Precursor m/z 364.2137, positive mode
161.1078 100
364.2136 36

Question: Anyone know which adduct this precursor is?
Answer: [M+H]+
Question: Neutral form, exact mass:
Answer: 363.2059
Question: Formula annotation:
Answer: C21H25N5O
Question: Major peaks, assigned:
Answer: 161.1078 C10H13N2+
Question: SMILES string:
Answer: OCCn1nc(-c2ccccc2)cc1NCc1ccc(N2CCCC2)nc1
Question: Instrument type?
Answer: Bruker timsTOF Pro 2
Question: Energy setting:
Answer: 20 eV
Question: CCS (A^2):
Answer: 196.1
